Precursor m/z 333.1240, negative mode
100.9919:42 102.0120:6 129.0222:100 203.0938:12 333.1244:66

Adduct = [M-H]-
Candidate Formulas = C7H21Cl2FN10 (+0.3 ppm), C18H20F2N2S (-0.7 ppm), C15H19ClN6O (+1.2 ppm), C13H23FN4OS2 (+4.6 ppm); 65 CHNOPSFCl formulas within 10 ppm
Formula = C15H19ClN6O
Name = 4-chloro-1-ethyl-N-[1-(pyridazin-3-yl)piperidin-3-yl]-1H-pyrazole-5-carboxamide
Smiles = c1cnnc(N2CCCC(NC(=O)c3c(Cl)cnn3CC)C2)c1
Instrument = Bruker timsTOF Pro 2
Collision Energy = 20 eV
Ccs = 177.6
